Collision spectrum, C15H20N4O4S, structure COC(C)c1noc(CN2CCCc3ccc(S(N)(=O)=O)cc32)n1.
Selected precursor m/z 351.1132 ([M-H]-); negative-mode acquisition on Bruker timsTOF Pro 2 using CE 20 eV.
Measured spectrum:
<pre>
79.981   34 [H2NO2S-]
211.054   166 [C9H11N2O2S-]
223.055   1000 [C10H11N2O2S-]
250.063   58
266.059   44
319.087   26 [C14H15N4O3S-]
351.113   585 [C15H19N4O4S-]
</pre>
CCS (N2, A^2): 184.9
